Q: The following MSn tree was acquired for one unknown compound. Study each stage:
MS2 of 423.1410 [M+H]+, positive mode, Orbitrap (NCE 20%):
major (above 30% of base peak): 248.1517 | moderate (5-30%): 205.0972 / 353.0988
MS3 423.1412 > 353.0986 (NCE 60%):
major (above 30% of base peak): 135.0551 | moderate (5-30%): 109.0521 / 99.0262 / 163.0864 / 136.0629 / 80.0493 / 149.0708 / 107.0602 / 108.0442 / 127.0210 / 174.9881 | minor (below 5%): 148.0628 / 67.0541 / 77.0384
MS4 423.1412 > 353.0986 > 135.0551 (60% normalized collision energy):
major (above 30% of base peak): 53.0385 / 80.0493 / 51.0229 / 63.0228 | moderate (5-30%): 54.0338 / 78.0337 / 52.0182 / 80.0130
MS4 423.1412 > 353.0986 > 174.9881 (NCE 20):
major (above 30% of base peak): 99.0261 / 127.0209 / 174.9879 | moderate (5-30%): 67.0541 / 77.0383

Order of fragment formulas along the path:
C20H27N2O4S2+ -(C4H6O)-> C16H21N2O3S2+ -(C10H14N2O)-> C6H7O2S2+
Formula	C20H26N2O4S2
Smiles	O=C1N(CCC)c2cc(NS(=O)(=O)c3ccc(CC)s3)ccc2OCC1(C)C
